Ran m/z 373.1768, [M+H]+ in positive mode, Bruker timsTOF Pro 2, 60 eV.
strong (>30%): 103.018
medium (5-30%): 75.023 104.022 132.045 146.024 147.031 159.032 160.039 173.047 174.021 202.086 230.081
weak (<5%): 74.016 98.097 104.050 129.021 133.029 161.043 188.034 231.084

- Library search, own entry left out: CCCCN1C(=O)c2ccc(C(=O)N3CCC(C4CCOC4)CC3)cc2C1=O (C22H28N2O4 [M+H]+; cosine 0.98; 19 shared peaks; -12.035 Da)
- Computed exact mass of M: 372.1685
- Molecular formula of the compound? C20H24N2O5
- Major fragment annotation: 160.039 C9H6NO2+, 103.018 C7H3O+, 75.023 C6H3+
- Structure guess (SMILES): CCCCN1C(=O)c2ccc(C(=O)N3CC(C(=O)O)CCC3C)cc2C1=O
